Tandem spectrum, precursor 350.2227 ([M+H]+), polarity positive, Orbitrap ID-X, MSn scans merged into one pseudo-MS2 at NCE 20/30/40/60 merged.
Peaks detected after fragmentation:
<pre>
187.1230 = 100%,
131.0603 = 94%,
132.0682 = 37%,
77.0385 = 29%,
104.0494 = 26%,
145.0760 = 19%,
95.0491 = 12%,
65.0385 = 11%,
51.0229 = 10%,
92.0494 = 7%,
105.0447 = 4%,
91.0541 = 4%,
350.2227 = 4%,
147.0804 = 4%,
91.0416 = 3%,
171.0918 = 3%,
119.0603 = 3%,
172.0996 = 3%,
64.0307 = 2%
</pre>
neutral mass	349.2154
candidate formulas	C22H27N3O (0.0 ppm), C9H26F3N9O2 (-2.1 ppm), C15H24FN9 (+4.4 ppm); 10 CHNOPSFCl formulas within 5 ppm
formula	C22H27N3O
precursor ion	C22H28N3O+
fragments	187.1230 C12H15N2+, 132.0682 C8H8N2+, 131.0603 C8H7N2+
diagnostic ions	91.0541 = benzyl/tropylium; 77.0385 = phenyl
smiles	CC(C)CC(NC(=O)CCCc1ccccc1)c1nc2ccccc2[nH]1
